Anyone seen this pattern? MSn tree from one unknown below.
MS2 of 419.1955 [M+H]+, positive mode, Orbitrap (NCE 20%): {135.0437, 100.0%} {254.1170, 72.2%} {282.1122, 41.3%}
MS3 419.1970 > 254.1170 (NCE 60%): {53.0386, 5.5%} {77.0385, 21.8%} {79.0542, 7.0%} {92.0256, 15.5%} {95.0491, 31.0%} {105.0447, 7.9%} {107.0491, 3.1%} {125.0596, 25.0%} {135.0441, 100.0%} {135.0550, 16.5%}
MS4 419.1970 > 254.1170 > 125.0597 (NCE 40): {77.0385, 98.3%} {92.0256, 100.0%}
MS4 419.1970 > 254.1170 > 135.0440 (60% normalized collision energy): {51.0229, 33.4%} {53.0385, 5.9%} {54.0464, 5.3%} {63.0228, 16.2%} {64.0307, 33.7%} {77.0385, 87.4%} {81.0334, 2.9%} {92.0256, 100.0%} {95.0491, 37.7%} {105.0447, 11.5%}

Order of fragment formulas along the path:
C25H27N2O4+ -(C9H11NO2)-> C16H16NO2+ -(C8H9N)-> C8H7O2+
1. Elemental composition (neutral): C25H26N2O4
2. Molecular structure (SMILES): CCOc1ccc(NC(=O)C(Cc2ccccc2)NC(=O)c2ccc(OC)cc2)cc1
